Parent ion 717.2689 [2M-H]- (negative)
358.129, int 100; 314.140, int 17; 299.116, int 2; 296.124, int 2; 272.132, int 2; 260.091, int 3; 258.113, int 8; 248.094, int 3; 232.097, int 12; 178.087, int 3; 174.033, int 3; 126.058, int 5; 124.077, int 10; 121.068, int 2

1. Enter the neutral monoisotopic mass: 359.1369
2. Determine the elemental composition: C19H21NO6
3. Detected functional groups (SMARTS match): carboxylic acid, amide, methoxy, benzene ring, furan
4. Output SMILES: COc1ccc2c(c1)OCC(C(=O)N(C)Cc1cc(C(=O)O)c(C)o1)C2
5. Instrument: Bruker timsTOF Pro 2
6. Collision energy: 20/40/60 eV combined
7. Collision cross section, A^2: 267.3
